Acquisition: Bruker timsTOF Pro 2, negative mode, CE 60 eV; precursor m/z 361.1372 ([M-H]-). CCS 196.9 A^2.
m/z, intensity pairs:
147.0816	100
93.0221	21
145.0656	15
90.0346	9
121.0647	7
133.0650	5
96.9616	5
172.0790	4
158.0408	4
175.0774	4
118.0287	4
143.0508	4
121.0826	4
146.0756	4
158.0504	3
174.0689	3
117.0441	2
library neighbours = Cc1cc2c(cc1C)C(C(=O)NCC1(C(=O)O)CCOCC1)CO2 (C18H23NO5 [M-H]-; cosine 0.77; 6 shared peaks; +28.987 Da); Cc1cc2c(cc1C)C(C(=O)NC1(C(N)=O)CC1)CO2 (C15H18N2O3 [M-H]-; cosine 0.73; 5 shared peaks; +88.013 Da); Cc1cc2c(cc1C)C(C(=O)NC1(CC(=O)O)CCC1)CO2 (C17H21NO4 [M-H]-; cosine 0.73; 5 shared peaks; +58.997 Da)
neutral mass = 362.1442
formula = C19H20F2N2O3
rdbe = 10
smiles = c12cc(C)c(C)cc1CC(C(=O)NCc1ccnc(OCC(F)F)c1)O2
name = N-{[2-(2,2-difluoroethoxy)pyridin-4-yl]methyl}-5,6-dimethyl-2,3-dihydro-1-benzofuran-2-carboxamide
